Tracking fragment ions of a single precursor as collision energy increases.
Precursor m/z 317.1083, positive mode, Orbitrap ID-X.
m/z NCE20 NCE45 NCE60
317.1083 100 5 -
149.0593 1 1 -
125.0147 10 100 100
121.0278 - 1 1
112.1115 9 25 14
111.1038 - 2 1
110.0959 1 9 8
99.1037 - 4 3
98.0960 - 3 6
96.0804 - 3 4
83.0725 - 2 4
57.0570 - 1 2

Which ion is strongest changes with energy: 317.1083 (C14H22ClN2O2S+) at the low end, 125.0147 (C7H6Cl+) at the high end.
{"adduct": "[M+H]+", "formula": "C14H21ClN2O2S", "smiles": "CN1CCC(CNS(=O)(=O)Cc2ccccc2Cl)CC1"}
